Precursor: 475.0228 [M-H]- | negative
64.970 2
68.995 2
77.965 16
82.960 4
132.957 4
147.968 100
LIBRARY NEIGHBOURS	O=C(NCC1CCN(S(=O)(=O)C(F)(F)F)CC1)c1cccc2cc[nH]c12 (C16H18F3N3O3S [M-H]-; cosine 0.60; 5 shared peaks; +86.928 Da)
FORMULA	C16H14F6N2O4S2
SMILES	O=S(=O)(NC(c1ccccc1)C(NS(=O)(=O)C(F)(F)F)c1ccccc1)C(F)(F)F
INSTRUMENT	Orbitrap ID-X
COLLISION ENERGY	NCE 60
